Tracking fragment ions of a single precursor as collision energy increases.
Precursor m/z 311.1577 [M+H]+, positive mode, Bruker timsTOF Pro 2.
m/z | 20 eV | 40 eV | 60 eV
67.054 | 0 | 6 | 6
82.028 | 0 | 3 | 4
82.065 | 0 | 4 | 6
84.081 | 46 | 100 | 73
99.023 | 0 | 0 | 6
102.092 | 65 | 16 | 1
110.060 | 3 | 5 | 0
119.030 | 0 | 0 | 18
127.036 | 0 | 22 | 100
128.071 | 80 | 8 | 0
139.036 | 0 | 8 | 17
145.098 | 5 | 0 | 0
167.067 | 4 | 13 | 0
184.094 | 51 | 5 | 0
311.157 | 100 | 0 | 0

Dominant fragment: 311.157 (C16H21F2N2O2+) at low energy, 127.036 (C7H5F2+) at high energy.
{"fragments": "184.094 C10H12F2N+, 167.067 C10H9F2+, 139.036 C8H5F2+, 128.071 C6H10NO2+, 127.036 C7H5F2+, 119.030 C8H4F+, 102.092 C5H12NO+, 84.081 C5H10N+", "formula": "C16H20F2N2O2", "smiles": "O=C(NCC1(c2ccc(F)cc2F)CC1)N1CCCC(O)C1"}
